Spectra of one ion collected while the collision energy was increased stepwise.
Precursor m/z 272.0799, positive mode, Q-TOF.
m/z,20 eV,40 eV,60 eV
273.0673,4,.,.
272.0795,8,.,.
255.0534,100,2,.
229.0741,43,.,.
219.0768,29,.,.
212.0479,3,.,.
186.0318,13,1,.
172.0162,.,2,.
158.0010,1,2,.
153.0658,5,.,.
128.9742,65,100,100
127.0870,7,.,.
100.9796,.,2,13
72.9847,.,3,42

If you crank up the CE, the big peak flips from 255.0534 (C11H12ClN2O3+) to 128.9742 (C5H2ClO2+).
ADDUCT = [M+H]+
FRAGMENTS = 255.0534 C11H12ClN2O3+, 229.0741 C10H14ClN2O2+, 219.0768 C11H11N2O3+, 186.0318 C8H9ClNO2+, 128.9742 C5H2ClO2+, 100.9796 C4H2ClO+, 72.9847 C3H2Cl+
FORMULA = C11H14ClN3O3
SMILES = NC(=O)N1CCCN(C(=O)c2ccc(Cl)o2)CC1
